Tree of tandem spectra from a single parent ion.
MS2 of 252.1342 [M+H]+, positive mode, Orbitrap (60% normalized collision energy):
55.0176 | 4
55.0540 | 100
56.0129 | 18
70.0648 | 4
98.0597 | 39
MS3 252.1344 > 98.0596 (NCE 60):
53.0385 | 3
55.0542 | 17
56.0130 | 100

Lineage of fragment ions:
C12H18N3O3+ -(C7H10N2O2)-> C5H8NO+
Question: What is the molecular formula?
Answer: C12H17N3O3
Question: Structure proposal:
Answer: C1CCCN1C(=O)c1nnc(C2CCOCC2)o1
